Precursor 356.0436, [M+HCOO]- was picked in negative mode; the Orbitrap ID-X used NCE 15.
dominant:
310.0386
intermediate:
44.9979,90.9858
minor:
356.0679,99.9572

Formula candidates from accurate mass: C14H14FNO2S2 (+1.3 ppm), C11H10ClF4N3O (+1.8 ppm), C9H6F5N5O2 (+4.0 ppm), C13H10FNO7 (+4.1 ppm), C10H15Cl2F4NO (-4.1 ppm); 32 CHNOPSFCl formulas within 5 ppm
Predicted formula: C14H14FNO2S2
Main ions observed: 310.0386 C14H13FNO2S2-
Which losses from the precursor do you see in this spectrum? CH2O2 (formic acid from the adduct) to 310.0386
What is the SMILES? O=C(CSc1ccc(F)cc1)NCC(O)c1ccsc1
